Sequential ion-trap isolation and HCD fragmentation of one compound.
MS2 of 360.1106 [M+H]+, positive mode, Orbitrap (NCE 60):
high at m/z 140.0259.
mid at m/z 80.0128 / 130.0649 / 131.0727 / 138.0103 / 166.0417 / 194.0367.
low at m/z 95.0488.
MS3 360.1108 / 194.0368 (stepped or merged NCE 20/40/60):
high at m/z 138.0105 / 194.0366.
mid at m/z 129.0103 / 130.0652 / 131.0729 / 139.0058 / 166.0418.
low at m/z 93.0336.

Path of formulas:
C18H19ClN3O3+, minus C8H10N2O2 gives C10H9ClNO+
Question: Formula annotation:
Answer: C18H18ClN3O3
Question: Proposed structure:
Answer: C1(=O)C(NC(=O)c2onc3c2CCCC3)CCN1c1ccccc1Cl
